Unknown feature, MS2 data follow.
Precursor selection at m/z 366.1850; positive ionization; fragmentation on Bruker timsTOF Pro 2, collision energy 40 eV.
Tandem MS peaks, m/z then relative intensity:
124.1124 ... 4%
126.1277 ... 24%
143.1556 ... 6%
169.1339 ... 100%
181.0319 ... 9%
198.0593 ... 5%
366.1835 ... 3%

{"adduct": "[M+H]+", "fragments": "198.0593 C9H12NO2S+; 181.0319 C9H9O2S+; 169.1339 C9H17N2O+; 143.1556 C8H19N2+; 126.1277 C8H16N+; 124.1124 C8H14N+", "formula": "C18H27N3O3S", "smiles": "CN1CCCCC(CNC(=O)NCC2CS(=O)(=O)c3ccccc32)C1"}
